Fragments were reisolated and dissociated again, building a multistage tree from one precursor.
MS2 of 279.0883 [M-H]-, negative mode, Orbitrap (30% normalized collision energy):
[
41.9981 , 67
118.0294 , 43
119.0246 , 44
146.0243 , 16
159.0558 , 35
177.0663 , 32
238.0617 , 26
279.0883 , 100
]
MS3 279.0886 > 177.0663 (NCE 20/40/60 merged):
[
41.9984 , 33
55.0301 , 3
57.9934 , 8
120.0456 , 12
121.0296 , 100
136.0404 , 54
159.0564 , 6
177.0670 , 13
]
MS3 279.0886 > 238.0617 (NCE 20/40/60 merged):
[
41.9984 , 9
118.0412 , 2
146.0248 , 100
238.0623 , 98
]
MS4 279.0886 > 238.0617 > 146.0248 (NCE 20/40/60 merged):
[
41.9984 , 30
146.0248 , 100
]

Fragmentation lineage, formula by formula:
C15H11N4O2- -(C2H3N)-> C13H8N3O2-
Which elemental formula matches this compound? C15H12N4O2
Output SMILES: O=C(Nc1ccncc1)c1ccccc1-c1nc(C)no1
